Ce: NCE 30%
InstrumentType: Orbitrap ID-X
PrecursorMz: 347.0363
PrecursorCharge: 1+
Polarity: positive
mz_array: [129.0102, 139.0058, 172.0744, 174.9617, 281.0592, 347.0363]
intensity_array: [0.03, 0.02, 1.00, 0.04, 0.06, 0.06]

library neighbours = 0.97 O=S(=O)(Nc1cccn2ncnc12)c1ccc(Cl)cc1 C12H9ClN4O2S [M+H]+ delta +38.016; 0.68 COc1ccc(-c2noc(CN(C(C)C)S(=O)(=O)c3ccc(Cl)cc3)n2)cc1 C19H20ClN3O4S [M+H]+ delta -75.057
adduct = [M+H]+
formula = C15H11ClN4O2S
fragments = 174.9617 C6H4ClO2S+; 172.0744 C9H8N4+
smiles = O=S(=O)(Nc1ccc(-c2cncnc2)cn1)c1cccc(Cl)c1
